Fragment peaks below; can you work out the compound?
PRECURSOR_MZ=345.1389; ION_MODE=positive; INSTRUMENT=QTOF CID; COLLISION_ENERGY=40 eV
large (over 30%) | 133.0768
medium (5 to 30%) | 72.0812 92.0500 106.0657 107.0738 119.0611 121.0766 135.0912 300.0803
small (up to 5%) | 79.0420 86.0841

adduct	[M+H]+
neutral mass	344.1307
precursor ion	C17H21N4O2S+
fragments	300.0803 C15H14N3O2S+, 133.0768 C8H9N2+, 119.0611 C7H7N2+, 92.0500 C6H6N+, 72.0812 C4H10N+
neutral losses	C2H7N (dimethylamine or ethylamine) to 300.0803
formula	C17H20N4O2S
rdbe	10
groups	tertiary amine; nitrile; sulfonamide; benzene ring; pyridine
smiles	CN(C)CCN(Cc1ccccn1)S(=O)(=O)c1cccc(C#N)c1
